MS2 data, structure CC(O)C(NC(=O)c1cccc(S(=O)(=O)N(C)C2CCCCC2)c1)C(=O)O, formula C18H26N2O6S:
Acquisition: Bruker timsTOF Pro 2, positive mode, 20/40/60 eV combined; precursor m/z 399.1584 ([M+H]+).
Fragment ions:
      m/e     Abund Annotation
-----------------------------
 102.0551        53  C4H8NO2+
 105.0337        86    C7H5O+
 121.0287        31
 168.9960        42  C7H5O3S+
 198.0224        35 C8H8NO3S+
 232.1336        20
 280.1005       100 C14H18NO3S+
 317.0805        47 C12H17N2O6S+
